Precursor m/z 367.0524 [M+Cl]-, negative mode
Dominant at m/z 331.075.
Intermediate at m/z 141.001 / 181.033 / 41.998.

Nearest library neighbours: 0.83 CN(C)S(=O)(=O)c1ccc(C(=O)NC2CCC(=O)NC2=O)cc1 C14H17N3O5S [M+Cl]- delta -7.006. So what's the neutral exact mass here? 332.0831. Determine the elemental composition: C16H16N2O4S. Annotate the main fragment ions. 331.075 C16H15N2O4S-, 181.033 C9H9O2S-, 141.001 C6H5O2S-, 41.998 CNO-. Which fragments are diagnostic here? 41.998 = cyanate. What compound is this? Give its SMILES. O=C(NOCc1cccnc1)C1CCS(=O)(=O)c2ccccc21. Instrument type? Orbitrap ID-X, MSn scans merged into one pseudo-MS2. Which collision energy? merged NCE 15/20/40/60.
